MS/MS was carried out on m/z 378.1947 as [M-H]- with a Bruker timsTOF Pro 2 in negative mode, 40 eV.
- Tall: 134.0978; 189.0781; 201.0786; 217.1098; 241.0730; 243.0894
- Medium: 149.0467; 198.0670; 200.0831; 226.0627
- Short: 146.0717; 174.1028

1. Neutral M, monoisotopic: 379.2008
2. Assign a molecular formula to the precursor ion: C21H24N5O2-
3. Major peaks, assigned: 243.0894 C12H11N4O2-; 217.1098 C11H13N4O-; 134.0978 C9H12N-
4. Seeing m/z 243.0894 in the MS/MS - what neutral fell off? C9H13N
5. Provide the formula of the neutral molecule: C21H25N5O2
6. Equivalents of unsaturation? 12
7. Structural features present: amide; benzene ring; pyrazole; pyrimidine
8. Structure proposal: CCc1cccc(C)c1NC(=O)CCc1c(C)nc2c(C(N)=O)cnn2c1C
